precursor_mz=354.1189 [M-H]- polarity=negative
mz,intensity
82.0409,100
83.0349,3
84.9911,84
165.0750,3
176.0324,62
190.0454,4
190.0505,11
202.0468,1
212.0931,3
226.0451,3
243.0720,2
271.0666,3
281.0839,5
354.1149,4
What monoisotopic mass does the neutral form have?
355.1256
Formula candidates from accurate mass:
C10H22N5O7P (+1.4 ppm), C15H16F3N5O2 (+1.6 ppm), C14H24ClF2N3OS (-9.8 ppm); 76 CHNOPSFCl formulas within 10 ppm
Neutral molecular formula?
C15H16F3N5O2
Annotated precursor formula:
C15H15F3N5O2-
Top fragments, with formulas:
176.0324 C7H5F3NO-, 84.9911 CF3O-, 82.0409 C3H4N3-
Deduced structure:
Cn1nncc1C(=O)NC1CCN(c2cccc(OC(F)(F)F)c2)C1
Instrument:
Bruker timsTOF Pro 2
CE:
40 eV
CCS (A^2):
184.2
